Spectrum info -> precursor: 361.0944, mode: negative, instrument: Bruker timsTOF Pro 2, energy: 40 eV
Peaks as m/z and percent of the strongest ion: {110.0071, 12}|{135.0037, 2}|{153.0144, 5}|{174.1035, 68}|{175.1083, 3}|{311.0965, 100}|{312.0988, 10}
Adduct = [M-H]-
Formula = C17H16F2N4OS
Groups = amide; thioether; benzene ring; pyridine; imidazole
Smiles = O=C(NCCCc1nc2ccccc2[nH]1)c1cccnc1SC(F)F
Name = N-[3-(1H-1,3-benzodiazol-2-yl)propyl]-2-[(difluoromethyl)sulfanyl]pyridine-3-carboxamide
